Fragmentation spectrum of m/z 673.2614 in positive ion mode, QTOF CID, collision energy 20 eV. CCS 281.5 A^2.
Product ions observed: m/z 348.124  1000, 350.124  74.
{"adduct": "[2M+Na]+", "neutral_mass": "325.1348", "formula": "C16H23NO4S"}
